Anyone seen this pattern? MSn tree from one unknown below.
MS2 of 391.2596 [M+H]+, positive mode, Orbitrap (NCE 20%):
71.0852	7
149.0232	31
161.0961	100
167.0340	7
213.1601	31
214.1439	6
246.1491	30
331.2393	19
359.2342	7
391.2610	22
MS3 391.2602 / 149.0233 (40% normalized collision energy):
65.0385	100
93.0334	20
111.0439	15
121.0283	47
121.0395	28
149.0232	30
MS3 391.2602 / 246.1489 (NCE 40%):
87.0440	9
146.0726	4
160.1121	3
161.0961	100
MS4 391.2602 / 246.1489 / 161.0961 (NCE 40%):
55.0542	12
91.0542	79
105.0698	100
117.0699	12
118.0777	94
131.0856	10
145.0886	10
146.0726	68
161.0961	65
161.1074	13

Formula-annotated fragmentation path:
C22H35N2O4+, minus C7H15NO2 gives C15H20NO2+, minus C4H7NO gives C11H13O+
Question: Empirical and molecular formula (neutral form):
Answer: C22H34N2O4
Question: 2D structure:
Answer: c1(C(C)(C)C)ccc(C(=O)NCCCC(=O)NC(CC(C)C)C(=O)OC)cc1
